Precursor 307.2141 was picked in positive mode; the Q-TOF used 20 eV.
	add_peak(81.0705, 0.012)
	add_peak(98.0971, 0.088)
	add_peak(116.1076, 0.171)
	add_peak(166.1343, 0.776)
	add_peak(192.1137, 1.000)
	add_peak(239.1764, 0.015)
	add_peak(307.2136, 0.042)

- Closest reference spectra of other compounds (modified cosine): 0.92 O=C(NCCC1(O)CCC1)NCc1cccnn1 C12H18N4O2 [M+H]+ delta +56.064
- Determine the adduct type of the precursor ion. [M+H]+
- Mass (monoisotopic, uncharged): 306.2056
- Which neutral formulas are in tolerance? C14H31N2O3P (-1.3 ppm), C16H26N4O2 (+4.1 ppm), C21H26N2 (-9.1 ppm); 12 CHNOPSFCl formulas within 10 ppm
- Neutral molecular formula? C16H26N4O2
- Anyone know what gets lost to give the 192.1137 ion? C6H13NO
- What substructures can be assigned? methoxy; urea; pyrazole
- Top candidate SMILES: O(C)C1CCC(NC(=O)NC2CCCCC2n2cccn2)C1
- What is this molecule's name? 3-(3-methoxycyclopentyl)-1-[2-(1H-pyrazol-1-yl)cyclohexyl]urea
